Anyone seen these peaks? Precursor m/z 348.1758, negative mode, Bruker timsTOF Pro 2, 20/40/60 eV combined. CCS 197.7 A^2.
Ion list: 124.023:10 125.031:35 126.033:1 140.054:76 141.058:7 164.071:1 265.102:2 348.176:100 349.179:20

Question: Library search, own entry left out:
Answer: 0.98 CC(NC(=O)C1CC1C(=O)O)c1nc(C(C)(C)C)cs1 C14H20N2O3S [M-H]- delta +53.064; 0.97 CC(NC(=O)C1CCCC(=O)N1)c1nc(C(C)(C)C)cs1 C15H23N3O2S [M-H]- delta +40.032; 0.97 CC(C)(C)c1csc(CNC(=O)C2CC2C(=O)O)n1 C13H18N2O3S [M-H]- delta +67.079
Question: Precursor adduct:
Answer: [M-H]-
Question: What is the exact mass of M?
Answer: 349.1824
Question: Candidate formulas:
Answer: C15H28FN3O3S (-1.3 ppm), C18H27N3O2S (+1.9 ppm), C16H29FNO4P (+3.6 ppm); 39 CHNOPSFCl formulas within 10 ppm
Question: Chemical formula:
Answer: C18H27N3O2S
Question: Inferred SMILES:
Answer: CC(NC(=O)C1CC(=O)N(CC2CC2)C1)c1nc(C(C)(C)C)cs1
Question: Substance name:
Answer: N-[1-(4-tert-butyl-1,3-thiazol-2-yl)ethyl]-1-(cyclopropylmethyl)-5-oxopyrrolidine-3-carboxamide
